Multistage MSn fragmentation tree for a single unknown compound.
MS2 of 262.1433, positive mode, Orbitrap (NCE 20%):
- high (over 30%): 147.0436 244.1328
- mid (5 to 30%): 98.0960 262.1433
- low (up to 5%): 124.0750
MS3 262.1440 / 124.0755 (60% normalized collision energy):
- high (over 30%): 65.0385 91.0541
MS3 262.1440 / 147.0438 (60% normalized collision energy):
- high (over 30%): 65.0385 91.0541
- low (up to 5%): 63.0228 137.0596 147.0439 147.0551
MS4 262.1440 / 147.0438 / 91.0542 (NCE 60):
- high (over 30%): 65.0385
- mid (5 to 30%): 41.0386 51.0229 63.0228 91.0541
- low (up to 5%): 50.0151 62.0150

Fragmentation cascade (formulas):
C15H20NO3+, minus C8H10O2 gives C7H10NO+
C15H20NO3+, minus C6H13NO gives C9H7O2+, minus C2O2 gives C7H7+
adduct: [M+H]+
formula: C15H19NO3
smiles: c1(C(=O)N2CCCC(C)(O)C2)ccc2c(c1)CCO2
